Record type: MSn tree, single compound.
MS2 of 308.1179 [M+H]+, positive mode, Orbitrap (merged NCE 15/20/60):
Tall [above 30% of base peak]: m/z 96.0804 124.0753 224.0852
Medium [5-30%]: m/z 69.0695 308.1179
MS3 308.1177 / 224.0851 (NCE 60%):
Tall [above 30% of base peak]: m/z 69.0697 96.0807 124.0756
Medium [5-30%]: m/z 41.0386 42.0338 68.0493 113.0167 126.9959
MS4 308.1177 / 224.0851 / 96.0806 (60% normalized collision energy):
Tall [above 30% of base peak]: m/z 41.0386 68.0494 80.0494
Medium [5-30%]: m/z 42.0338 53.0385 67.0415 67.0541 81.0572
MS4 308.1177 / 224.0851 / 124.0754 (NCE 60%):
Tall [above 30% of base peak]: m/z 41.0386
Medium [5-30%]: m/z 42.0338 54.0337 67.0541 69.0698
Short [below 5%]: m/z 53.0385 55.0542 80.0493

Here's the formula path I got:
C13H18N5O2S+, minus C3H4N2O gives C10H14N3OS+, minus C4H4N2OS gives C6H10N+
C13H18N5O2S+, minus C3H4N2O gives C10H14N3OS+, minus C3H4N2S gives C7H10NO+
Suggest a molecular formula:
C13H17N5O2S
What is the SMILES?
Cc1noc(C2CCCCN2CC(=O)Nc2nccs2)n1
